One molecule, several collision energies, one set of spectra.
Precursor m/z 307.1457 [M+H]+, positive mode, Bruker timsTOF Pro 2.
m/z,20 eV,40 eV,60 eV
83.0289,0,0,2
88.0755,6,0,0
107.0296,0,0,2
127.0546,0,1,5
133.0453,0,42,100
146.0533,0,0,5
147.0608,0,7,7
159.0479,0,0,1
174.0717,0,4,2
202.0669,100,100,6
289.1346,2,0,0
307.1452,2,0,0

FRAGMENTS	202.0669 C12H9FNO+
FORMULA	C16H19FN2O3
SMILES	Cn1c(C(=O)NC(C)(CO)CO)ccc1-c1ccc(F)cc1
